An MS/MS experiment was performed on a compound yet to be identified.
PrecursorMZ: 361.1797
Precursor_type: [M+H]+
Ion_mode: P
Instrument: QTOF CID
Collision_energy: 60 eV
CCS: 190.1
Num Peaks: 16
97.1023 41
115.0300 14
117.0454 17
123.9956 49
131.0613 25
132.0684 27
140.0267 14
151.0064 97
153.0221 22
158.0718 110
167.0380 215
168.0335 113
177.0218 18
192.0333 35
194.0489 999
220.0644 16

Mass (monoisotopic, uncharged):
360.1717
Base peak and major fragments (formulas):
194.0489 C9H9ClN3+; 192.0333 C9H7ClN3+; 168.0335 C7H7ClN3+; 167.0380 C8H8ClN2+; 158.0718 C9H8N3+; 151.0064 C7H4ClN2+; 123.9956 C6H3ClN+; 97.1023 C7H13+
What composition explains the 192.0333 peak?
C9H7ClN3+
Neutral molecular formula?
C19H25ClN4O
Which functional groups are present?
amide, aniline nitrogen, nitrile, pyridine, piperazine, aryl chloride
Can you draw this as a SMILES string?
c1(C)nc(N2CCN(C(=O)CC3CCCCC3)CC2)c(Cl)cc1C#N
